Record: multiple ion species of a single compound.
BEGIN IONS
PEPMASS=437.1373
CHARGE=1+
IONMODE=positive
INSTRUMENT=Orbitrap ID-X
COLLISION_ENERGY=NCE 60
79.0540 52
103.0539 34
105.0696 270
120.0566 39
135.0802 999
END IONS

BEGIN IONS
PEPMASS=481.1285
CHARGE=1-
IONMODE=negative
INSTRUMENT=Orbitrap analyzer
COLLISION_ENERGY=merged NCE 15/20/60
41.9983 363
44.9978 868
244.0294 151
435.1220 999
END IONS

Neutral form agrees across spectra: 436.1300 from 437.1373 as [M+H]+, 436.1303 from 481.1285 as [M+HCOO]-.
Elemental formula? C23H21ClN4O3
Determine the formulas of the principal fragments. from the [M+HCOO]- precursor, 435.1220 C23H20ClN4O3-, 244.0294 C12H7ClN3O-, 41.9983 CNO-
Annotated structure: n1(CC(=O)NC(C)c2ccc(OC)cc2)cccc1-c1nc(-c2cccc(Cl)c2)no1
